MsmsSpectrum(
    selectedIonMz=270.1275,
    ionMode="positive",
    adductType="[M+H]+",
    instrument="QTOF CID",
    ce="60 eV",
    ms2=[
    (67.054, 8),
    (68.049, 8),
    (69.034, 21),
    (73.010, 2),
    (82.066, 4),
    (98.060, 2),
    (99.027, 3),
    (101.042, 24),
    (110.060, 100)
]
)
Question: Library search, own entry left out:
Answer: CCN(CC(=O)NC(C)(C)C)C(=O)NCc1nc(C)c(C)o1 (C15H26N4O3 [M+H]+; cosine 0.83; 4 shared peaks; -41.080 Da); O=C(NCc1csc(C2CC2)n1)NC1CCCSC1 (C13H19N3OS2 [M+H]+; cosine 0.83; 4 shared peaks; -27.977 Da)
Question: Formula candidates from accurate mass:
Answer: C12H16F5N (-0.2 ppm), C12H19N3O2S (+1.6 ppm), C10H21FNO4P (+3.7 ppm), C9H18ClF2N5 (-6.2 ppm); 19 CHNOPSFCl formulas within 10 ppm
Question: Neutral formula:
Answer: C12H19N3O2S
Question: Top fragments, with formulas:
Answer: 110.060 C6H8NO+, 101.042 C5H9S+, 69.034 C4H5O+, 68.049 C4H6N+, 67.054 C5H7+
Question: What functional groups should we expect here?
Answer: urea; thioether
Question: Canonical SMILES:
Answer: Cc1nc(CNC(=O)NCC2CCCS2)oc1C
Question: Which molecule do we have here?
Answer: 3-[(4,5-dimethyl-1,3-oxazol-2-yl)methyl]-1-[(thiolan-2-yl)methyl]urea
